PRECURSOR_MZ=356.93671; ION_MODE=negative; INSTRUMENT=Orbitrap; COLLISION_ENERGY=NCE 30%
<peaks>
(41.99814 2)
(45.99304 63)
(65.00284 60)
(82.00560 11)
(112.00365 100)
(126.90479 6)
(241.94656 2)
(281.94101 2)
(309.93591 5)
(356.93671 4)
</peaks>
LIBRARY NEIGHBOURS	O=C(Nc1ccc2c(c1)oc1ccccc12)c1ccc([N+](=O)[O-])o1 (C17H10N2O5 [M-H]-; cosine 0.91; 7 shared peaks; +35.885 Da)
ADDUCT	[M-H]-
FORMULA	C11H7IN2O4
SMILES	c1(NC(=O)c2ccc([N+](=O)[O-])o2)ccc(I)cc1
